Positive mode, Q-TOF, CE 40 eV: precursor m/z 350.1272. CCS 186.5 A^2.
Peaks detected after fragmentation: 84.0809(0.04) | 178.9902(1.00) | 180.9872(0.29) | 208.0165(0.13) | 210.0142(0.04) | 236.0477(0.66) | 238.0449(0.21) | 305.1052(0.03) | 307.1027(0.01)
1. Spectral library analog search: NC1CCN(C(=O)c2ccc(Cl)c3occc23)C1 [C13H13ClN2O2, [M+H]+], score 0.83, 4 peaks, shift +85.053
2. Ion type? [M+H]+
3. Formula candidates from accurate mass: C10H19F4N5O2S (+1.0 ppm), C17H20ClN3O3 (+1.7 ppm), C12H17F6N3O2 (-7.4 ppm), C11H25Cl2N3O5 (+8.0 ppm); 83 CHNOPSFCl formulas within 10 ppm
4. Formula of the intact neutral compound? C17H20ClN3O3
5. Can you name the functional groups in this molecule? amide; tertiary amine; benzene ring; pyrrolidine; furan; aryl chloride
6. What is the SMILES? NC(=O)C1CCCN1CCCNC(=O)c1cc2cc(Cl)ccc2o1
7. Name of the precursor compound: 1-{3-[(5-chloro-1-benzofuran-2-yl)formamido]propyl}pyrrolidine-2-carboxamide
